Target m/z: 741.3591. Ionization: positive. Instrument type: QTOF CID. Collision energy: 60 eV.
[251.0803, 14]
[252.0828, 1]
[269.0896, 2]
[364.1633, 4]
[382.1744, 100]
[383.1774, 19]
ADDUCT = [2M+Na]+
FORMULA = C19H25N3O4
PRECURSOR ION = C38H50N6NaO8+
SMILES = COC1CC(CO)N(C(=O)c2nn(-c3cccc(C(C)C)c3)cc2O)C1
NAME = 3-[(2S,4R)-2-(hydroxymethyl)-4-methoxypyrrolidine-1-carbonyl]-1-[3-(propan-2-yl)phenyl]-1H-pyrazol-4-ol
